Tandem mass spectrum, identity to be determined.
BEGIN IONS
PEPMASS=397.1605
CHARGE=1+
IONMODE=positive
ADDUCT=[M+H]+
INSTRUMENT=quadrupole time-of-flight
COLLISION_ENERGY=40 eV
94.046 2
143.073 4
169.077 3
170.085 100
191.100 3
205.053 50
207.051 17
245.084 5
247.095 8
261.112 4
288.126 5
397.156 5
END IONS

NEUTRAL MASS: 396.1528
PRECURSOR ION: C19H24ClF2N4O+
FRAGMENTS: 288.126 C16H19ClN3+; 245.084 C14H14ClN2+; 169.077 C8H10FN2O+
FORMULA: C19H23ClF2N4O
RDBE: 9
GROUPS: amide; tertiary amine; benzene ring; pyrazole; aryl chloride
SMILES: n1(-c2ccccc2Cl)ncc2c1CC(C)(C)CN(CC(=O)NCC(F)F)C2
